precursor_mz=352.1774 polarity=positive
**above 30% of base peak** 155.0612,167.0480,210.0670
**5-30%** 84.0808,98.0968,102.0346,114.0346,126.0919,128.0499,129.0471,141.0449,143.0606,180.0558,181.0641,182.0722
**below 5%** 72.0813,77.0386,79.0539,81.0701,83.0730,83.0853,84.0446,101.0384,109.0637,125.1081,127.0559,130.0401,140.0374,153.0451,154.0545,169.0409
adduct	[M+H]+
formula	C19H21N5O2
fragments	210.0670 C12H8N3O+, 155.0612 C10H7N2+, 84.0808 C5H10N+
diagnostic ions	84.0808 = tetrahydropyridinium (piperidine type)
smiles	N#Cc1cccc(-n2nc(C(=O)NC3CCC(=O)NC3(C)C)cc2C)c1
name	1-(3-cyanophenyl)-N-(2,2-dimethyl-6-oxopiperidin-3-yl)-5-methyl-1H-pyrazole-3-carboxamide
instrument	Bruker timsTOF Pro 2
collision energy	60 eV
ccs	197.0
